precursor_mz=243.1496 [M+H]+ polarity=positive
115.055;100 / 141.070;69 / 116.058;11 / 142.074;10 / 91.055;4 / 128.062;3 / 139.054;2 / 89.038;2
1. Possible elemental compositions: C7H20ClFN6 (+0.5 ppm), C15H18N2O (+1.7 ppm), C9H20F2N2O3 (-7.7 ppm), C8H15FN8 (+8.1 ppm); 8 CHNOPSFCl formulas within 10 ppm
2. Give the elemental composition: C15H18N2O
3. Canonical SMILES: CC(CN)NC(=O)Cc1cccc2ccccc12
4. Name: N-[(2S)-1-aminopropan-2-yl]-2-(naphthalen-1-yl)acetamide
5. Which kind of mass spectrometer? Bruker timsTOF Pro 2
6. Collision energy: 60 eV
7. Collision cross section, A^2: 160.2
